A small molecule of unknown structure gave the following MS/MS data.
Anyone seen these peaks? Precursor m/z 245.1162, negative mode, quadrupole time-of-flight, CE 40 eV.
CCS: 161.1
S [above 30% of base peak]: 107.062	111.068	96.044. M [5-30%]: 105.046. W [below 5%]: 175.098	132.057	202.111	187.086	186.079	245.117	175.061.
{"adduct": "[M-H]-", "formula": "C11H14N6O", "name": "N-(1,3-dimethyl-1H-1,2,4-triazol-5-yl)-1H,4H,5H,6H-cyclopenta[c]pyrazole-3-carboxamide", "smiles": "Cc1nc(NC(=O)c2n[nH]c3c2CCC3)n(C)n1"}
